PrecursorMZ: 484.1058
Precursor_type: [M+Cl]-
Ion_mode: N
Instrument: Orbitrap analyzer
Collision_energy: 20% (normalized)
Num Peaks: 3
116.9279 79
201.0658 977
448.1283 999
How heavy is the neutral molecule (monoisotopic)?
449.1363
Which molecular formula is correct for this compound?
C22H19F4N3O3
Parent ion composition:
C22H19ClF4N3O3-
Peak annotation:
448.1283 C22H18F4N3O3-
Best-matching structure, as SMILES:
COc1ccc(-c2ccc(=O)n(CCCC(=O)Nc3ccc(F)c(C(F)(F)F)c3)n2)cc1
